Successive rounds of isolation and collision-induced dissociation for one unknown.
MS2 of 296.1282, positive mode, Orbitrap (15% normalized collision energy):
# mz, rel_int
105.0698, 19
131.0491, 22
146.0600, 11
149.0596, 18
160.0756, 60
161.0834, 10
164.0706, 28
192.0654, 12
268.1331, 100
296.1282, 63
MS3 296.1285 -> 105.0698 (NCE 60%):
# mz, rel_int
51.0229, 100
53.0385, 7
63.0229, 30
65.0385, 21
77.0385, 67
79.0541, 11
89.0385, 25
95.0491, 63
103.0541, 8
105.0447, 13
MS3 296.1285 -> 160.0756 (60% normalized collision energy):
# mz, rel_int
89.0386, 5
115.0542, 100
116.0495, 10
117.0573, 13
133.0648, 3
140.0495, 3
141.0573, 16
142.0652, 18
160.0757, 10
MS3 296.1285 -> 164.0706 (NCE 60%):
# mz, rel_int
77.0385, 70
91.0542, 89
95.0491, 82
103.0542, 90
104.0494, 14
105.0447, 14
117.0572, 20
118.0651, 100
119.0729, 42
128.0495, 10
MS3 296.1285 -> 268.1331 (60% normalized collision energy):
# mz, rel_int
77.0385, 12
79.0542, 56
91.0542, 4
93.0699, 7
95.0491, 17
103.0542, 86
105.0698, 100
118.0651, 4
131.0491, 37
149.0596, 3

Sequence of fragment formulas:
C18H18NO3+ -(C10H9NO3)-> C8H9+
C18H18NO3+ -(C8H8O2)-> C10H10NO+
C18H18NO3+ -(C9H8O)-> C9H10NO2+
C18H18NO3+ -(CO)-> C17H18NO2+
ADDUCT	[M+H]+
FORMULA	C18H17NO3
SMILES	O=C(O)c1ccc(CCNC(=O)C2Cc3ccccc32)cc1
